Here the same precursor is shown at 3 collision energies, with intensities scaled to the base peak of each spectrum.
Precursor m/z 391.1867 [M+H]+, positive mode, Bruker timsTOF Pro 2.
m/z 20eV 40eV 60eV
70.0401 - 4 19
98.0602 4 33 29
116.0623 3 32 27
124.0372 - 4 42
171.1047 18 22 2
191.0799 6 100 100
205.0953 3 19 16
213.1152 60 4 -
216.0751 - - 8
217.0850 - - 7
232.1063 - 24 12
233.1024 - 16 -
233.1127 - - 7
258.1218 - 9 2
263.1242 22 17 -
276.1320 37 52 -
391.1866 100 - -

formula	C16H22F4N6O
smiles	C(n1nc(C)c(C2COCCN2Cc2ncnn2CCF)c1C)C(F)(F)F
